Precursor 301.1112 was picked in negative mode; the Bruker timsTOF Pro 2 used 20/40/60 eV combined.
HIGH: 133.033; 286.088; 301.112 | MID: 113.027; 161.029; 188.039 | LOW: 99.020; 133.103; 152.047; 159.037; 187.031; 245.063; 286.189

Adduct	[M-H]-
Neutral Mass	302.1179
Precursor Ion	C15H14FN4O2-
Fragments	286.088 C14H11FN4O2-, 133.033 C8H4FN-
Neutral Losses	CH3 (a methyl radical) to 286.088
Formula	C15H15FN4O2
Rdbe	10
Groups	amide, methoxy, benzene ring, indole, pyrazole, aryl fluoride
Smiles	COc1c(NC(=O)c2cc3c(F)cccc3[nH]2)c(C)nn1C
